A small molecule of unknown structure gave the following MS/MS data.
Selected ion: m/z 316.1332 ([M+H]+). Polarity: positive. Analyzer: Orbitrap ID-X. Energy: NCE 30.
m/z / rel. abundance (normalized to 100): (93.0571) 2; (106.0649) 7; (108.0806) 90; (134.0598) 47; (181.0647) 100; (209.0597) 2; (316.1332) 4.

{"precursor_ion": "C21H18NO2+", "formula": "C21H17NO2", "groups": "amide, benzene ring, furan", "smiles": "CN(C(=O)Cc1coc2ccc3ccccc3c12)c1ccccc1"}
